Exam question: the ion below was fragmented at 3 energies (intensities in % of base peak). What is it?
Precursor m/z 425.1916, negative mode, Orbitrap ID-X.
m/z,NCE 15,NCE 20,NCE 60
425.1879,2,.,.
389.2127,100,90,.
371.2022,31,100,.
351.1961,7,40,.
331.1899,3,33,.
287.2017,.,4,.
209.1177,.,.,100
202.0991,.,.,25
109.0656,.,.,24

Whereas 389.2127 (C20H31F2O5-) is the most intense fragment under gentle conditions, 209.1177 (C12H17O3-) prevails under harsh ones.
1. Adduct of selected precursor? [M+Cl]-
2. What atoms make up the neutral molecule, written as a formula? C20H32F2O5
3. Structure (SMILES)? CCCCC(F)(F)C1(O)CCC2C(CC(=O)C2CCCCCCC(=O)O)O1
4. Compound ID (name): Lubiprostone
